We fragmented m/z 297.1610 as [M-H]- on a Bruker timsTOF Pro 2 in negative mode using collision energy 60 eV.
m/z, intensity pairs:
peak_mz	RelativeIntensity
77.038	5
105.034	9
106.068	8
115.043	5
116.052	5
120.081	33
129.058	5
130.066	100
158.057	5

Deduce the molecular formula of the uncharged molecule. C18H22N2O2
Tentative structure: Cc1cccc(C)c1NCC(=O)NCc1cccc(CO)c1
